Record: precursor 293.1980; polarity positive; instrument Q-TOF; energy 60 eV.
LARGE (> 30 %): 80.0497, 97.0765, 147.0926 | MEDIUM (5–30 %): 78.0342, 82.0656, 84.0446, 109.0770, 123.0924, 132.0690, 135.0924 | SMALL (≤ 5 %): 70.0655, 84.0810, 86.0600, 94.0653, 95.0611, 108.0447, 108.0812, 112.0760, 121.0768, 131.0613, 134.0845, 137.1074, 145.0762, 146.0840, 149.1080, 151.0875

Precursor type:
[M+H]+
Monoisotopic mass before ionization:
292.1899
Ion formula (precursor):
C15H25N4O2+
Assign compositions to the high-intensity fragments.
147.0926 C9H11N2+; 135.0924 C8H11N2+; 109.0770 C6H9N2+; 97.0765 C5H9N2+; 80.0497 C5H6N+
Peak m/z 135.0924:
C8H11N2+
What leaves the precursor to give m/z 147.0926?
C6H14N2O2
Formula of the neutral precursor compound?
C15H24N4O2
In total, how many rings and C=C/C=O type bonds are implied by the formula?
6
Annotated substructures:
amide, methoxy, tertiary amine, pyrrolidine, imidazole
Connectivity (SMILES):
COC1CC(c2nc(C)c(C)[nH]2)N(CC(=O)NC2CC2)C1
